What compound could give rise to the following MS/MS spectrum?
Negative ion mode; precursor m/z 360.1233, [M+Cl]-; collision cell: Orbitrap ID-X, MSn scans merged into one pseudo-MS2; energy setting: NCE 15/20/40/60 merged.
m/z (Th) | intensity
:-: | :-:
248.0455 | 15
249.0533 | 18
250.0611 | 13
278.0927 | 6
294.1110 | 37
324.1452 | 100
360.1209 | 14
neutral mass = 325.1539
precursor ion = C17H19ClN5O2-
fragments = 324.1452 C17H18N5O2-; 278.0927 C16H12N3O2-; 250.0611 C14H8N3O2-; 248.0455 C14H6N3O2-
neutral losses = ClH (hydrogen chloride) to 324.1452
formula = C17H19N5O2
rdbe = 11
class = Organoheterocyclic compounds > Isoquinolines and derivatives > Isoquinoline quinones
groups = ketone, primary amine, aniline nitrogen, benzene ring, pyridine
name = Pixantrone
smiles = NCCNc1ccc(NCCN)c2c1C(=O)c1ccncc1C2=O
